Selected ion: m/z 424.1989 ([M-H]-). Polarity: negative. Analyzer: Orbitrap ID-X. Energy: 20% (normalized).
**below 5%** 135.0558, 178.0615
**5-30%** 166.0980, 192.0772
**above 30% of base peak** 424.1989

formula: C22H27N5O4
smiles: Cn1c(=O)c2cc(C(=O)Nc3ccc(CCN4CCOCC4)cc3)n(C)c2n(C)c1=O
